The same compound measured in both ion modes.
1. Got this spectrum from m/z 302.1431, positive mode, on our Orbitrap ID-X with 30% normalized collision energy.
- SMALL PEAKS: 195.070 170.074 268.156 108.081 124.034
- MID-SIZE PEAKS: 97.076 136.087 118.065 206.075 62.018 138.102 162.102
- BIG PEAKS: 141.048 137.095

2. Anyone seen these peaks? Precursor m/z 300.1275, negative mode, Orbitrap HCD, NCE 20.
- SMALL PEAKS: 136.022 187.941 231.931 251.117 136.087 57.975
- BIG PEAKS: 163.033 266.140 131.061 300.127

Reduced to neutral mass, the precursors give 301.1358 from 302.1431 as [M+H]+, 301.1348 from 300.1275 as [M-H]-.
1. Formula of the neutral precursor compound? C15H19N5S
2. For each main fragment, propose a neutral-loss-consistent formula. from the [M+H]+ precursor, 195.070 C8H11N4S+, 138.102 C7H12N3+, 137.095 C7H11N3+, 136.087 C7H10N3+, 108.081 C7H10N+
3. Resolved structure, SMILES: Cc1ccc(NC(=S)NN(C)c2nc(C)cnc2C)cc1
